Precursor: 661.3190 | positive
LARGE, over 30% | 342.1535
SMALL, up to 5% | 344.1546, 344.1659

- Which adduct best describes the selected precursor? [2M+Na]+
- Best-fit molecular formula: C15H21N5O3
- Instrument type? Bruker timsTOF Pro 2
- Collision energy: 20/40/60 eV combined
- CCS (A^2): 253.6
